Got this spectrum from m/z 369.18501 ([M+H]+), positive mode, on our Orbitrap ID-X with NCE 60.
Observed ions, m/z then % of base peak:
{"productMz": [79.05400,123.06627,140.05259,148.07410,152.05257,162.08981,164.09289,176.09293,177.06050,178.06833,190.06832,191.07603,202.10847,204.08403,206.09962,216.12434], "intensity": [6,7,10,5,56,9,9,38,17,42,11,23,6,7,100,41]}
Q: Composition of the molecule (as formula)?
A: C19H24N6S
Q: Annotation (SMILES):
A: CCc1cc(N2CCCC(c3nc4c(s3)CCCC4)C2)n2ncnc2n1
